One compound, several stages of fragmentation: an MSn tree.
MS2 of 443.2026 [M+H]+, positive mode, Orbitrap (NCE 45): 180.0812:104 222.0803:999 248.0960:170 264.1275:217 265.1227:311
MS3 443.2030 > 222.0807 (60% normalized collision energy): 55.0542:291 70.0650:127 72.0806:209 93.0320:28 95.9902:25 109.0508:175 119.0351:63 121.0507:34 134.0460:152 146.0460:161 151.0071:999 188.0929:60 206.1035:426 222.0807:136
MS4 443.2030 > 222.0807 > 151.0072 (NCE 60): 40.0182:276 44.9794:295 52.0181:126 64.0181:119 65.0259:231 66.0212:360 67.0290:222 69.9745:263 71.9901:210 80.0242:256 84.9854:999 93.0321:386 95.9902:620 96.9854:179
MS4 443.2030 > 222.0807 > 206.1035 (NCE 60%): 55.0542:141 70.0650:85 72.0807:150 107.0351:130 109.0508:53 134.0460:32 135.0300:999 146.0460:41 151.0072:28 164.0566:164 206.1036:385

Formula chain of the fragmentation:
C22H28FN6OS+ -(C13H16FNO)-> C9H12N5S+
What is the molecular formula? C22H27FN6OS
Structure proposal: CC(C)Sc1nc(N2CCCC2)c2cnn(CCNC(=O)Cc3ccc(F)cc3)c2n1
